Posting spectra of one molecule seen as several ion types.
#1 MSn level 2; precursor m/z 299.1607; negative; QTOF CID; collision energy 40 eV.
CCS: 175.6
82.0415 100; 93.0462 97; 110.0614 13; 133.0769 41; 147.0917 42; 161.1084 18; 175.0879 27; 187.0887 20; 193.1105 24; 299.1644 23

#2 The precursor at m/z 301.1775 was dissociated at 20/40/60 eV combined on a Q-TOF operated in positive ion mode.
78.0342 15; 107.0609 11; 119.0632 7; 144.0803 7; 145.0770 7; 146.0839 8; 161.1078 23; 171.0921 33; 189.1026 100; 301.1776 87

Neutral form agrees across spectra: 300.1680 from 299.1607 as [M-H]-, 300.1702 from 301.1775 as [M+H]+.
So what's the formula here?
C15H20N6O
Peak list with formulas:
from the [M+H]+ precursor, 189.1026 C11H13N2O+, 171.0921 C11H11N2+, 161.1078 C10H13N2+, 107.0609 C6H7N2+, 78.0342 C5H4N+
Predicted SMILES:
CC1CN(c2ccccn2)CC1C(=O)NCc1ncnn1C
